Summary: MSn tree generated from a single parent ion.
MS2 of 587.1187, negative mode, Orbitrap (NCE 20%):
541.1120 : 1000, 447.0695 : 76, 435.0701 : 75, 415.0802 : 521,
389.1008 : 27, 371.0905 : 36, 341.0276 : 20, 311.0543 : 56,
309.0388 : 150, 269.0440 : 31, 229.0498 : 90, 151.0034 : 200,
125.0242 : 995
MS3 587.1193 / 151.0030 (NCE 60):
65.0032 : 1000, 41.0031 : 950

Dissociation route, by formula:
C31H23O12-, minus C24H20O8 gives C7H3O4-
{"adduct": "[M+HCOO]-", "formula": "C30H22O10", "class": "Phenylpropanoids and polyketides > Flavonoids > Biflavonoids and polyflavonoids", "smiles": "O=C1c2c(O)cc(O)cc2OC(c2ccc(O)cc2)C1C1C(=O)c2c(O)cc(O)cc2OC1c1ccc(O)cc1", "name": "Chamaejasmine", "main_family": "Thymelaeaceae"}
